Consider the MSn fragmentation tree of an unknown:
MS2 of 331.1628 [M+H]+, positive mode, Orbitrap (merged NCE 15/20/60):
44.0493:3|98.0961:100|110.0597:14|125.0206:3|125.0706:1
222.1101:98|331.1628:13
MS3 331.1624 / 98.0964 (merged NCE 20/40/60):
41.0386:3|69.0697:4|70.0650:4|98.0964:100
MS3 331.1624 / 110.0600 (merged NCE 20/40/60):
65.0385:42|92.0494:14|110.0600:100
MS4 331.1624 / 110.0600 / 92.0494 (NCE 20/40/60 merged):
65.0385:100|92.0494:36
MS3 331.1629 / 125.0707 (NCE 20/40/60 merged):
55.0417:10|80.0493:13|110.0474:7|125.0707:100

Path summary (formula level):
C16H22F3N2O2+, minus C10H10F3NO2 gives C6H12N+
C16H22F3N2O2+, minus C10H14F3NO gives C6H8NO+, minus H2O gives C6H6N+
Formula	C16H21F3N2O2
Smiles	Cc1cccnc1OCC1CCN(C(=O)CCC(F)(F)F)CC1
